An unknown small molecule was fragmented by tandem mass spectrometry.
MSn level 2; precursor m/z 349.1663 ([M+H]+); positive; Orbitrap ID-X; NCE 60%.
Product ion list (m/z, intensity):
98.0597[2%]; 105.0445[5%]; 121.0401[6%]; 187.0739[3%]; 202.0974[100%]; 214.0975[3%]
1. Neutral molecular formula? C20H20N4O2
2. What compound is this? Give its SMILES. CCc1cc(=O)n(CC(=O)Nc2ccccc2C)c(-c2ccncc2)n1
